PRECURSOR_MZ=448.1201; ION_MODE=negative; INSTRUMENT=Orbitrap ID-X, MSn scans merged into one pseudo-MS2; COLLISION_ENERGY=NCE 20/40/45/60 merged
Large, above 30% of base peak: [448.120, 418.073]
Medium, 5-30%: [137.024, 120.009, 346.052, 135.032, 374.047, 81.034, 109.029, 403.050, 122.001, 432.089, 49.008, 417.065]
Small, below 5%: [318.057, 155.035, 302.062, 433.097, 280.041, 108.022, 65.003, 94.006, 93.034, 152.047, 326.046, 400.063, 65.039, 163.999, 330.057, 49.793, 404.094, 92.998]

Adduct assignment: [M-H]-. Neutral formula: C25H20FNO6. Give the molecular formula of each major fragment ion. 433.097 C24H16FNO6-; 432.089 C24H15FNO6-; 418.073 C23H13FNO6-; 417.065 C23H12FNO6-; 280.041 C16H7FNO3-; 152.047 C8H8O3-. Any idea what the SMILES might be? COc1cc(C(=O)Nc2ccc3oc(-c4ccccc4F)cc(=O)c3c2)cc(OC)c1OC.
